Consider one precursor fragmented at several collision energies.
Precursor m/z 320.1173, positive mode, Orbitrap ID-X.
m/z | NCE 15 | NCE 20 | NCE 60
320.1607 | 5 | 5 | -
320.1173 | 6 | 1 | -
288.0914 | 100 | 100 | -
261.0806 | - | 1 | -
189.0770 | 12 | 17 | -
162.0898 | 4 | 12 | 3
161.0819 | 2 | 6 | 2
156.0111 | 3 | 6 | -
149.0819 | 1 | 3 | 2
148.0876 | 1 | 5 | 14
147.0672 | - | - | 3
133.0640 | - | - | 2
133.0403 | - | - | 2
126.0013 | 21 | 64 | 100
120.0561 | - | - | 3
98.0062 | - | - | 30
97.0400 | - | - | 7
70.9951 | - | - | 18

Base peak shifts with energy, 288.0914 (C13H14N5OS+) first, then 126.0013 (C5H4NOS+) at the top of the ramp.
adduct: [M+H]+
fragments: 288.0914 C13H14N5OS+; 189.0770 C9H9N4O+; 162.0898 C8H10N4+; 148.0876 C8H10N3+; 126.0013 C5H4NOS+; 98.0062 C4H4NS+
formula: C14H17N5O2S
smiles: O(C)Cc1ncsc1C(=O)N1CCN(c2cnccn2)CC1
name: 2-{4-[4-(methoxymethyl)-1,3-thiazole-5-carbonyl]piperazin-1-yl}pyrazine
